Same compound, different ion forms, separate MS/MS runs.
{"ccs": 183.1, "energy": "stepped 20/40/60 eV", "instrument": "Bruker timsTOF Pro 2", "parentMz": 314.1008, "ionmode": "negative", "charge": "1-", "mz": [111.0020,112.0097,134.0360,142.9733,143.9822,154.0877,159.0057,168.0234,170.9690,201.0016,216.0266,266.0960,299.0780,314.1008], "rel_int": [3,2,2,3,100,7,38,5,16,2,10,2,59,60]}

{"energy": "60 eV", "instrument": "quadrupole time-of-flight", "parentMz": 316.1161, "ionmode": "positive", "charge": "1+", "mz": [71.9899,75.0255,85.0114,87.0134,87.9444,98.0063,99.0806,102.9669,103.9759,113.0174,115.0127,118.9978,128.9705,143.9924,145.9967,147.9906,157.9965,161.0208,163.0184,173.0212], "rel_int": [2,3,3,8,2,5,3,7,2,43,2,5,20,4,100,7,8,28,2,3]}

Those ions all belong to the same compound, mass 315.1081 from 314.1008 as [M-H]-, 315.1088 from 316.1161 as [M+H]+.
formula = C13H21N3O2S2
fragments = from the [M-H]- precursor, 299.0780 C12H17N3O2S2-; 216.0266 C7H10N3OS2-; 170.9690 C5H3N2OS2-; 159.0057 C5H7N2S2-; 143.9822 C4H4N2S2-
smiles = CSc1sc(NC(=O)CNC(=O)CC(C)(C)C)nc1C
